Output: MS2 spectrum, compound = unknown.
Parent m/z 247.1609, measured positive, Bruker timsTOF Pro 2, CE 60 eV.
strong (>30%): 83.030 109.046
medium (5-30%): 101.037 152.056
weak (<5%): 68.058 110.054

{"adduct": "[M+H-H2O]+", "neutral_mass": "264.1638", "fragments": "110.054 C7H7F+, 109.046 C7H6F+", "diagnostic_ions": "109.046 = fluorobenzyl", "formula": "C15H21FN2O", "groups": "amide, primary amine, benzene ring, aryl fluoride", "smiles": "N(Cc1ccccc1F)(C(=O)CCCN)C1CCC1"}
